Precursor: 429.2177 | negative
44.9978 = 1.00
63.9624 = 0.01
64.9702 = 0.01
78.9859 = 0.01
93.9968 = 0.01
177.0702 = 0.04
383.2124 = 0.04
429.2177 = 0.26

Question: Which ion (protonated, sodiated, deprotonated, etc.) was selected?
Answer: [M+HCOO]-
Question: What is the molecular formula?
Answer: C18H32N4O3S
Question: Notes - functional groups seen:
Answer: primary amine; sulfonamide; urea; pyrrolidine
Question: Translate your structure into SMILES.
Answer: CS(=O)(=O)N1CCCC1CNC(=O)NCC1(N)C2CC3CC(C2)CC1C3
Question: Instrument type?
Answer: Orbitrap ID-X, MSn scans merged into one pseudo-MS2
Question: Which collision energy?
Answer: NCE 20/30/40/60 merged
